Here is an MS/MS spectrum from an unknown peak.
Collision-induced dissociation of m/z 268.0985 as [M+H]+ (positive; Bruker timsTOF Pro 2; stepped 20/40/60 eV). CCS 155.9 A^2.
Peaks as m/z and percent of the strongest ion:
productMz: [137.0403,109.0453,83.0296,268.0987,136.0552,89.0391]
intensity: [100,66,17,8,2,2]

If [M+H]+ is correct, the neutral compound is 268.0985 - 1.0073 = 267.0912 Da.
Accurate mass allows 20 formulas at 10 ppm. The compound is C13H14FNO4 (+2.0 ppm, 7 rings plus double bonds).
Going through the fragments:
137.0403 C8H6FO+, loss of C5H9NO3
109.0453 C7H6F+, loss of C6H9NO4; fluorobenzyl
Top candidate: 3-(3-fluoro-2-methylbenzamido)oxolane-3-carboxylic acid, C13H14FNO4, SMILES Cc1c(F)cccc1C(=O)NC1(C(=O)O)CCOC1
